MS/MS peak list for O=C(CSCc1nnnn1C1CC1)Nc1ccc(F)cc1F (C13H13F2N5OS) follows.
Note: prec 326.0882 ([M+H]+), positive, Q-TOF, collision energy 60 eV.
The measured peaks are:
strong (>30%): 142.047
medium (5-30%): 129.039 122.041 114.029 95.030 86.007
weak (<5%): 140.031 130.047 115.036 110.041 102.035 101.021
CCS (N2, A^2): 173.0
